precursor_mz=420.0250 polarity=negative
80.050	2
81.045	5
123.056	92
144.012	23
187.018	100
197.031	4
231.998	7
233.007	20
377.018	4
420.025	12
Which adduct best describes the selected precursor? [M-H]-. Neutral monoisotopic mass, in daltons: 421.0322. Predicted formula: C18H16ClN3O3S2. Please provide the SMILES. Cn1cc(S(=O)(=O)Nc2ccccc2Sc2ccc(Cl)cc2)cc1C(N)=O. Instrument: Bruker timsTOF Pro 2. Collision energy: 40 eV. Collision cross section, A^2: 189.8.
